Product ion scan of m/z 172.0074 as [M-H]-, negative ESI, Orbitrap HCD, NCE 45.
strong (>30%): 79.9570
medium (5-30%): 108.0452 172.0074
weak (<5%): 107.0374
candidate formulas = C6H7NO3S (+0.1 ppm), C4H9F2NS2 (+1.3 ppm), C4HF2N5O (-1.4 ppm)
formula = C6H7NO3S
class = Benzenoids > Benzene and substituted derivatives > Benzenesulfonic acids and derivatives
smiles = Nc1ccccc1S(=O)(=O)O
name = 2-Aminobenzenesulfonic acid
